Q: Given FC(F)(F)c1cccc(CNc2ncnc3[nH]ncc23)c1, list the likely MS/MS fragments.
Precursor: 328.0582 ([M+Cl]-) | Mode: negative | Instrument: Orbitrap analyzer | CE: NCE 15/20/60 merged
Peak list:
328.058:7 292.082:100 145.026:5 133.039:61 132.031:16 119.036:5 92.025:8 65.014:4
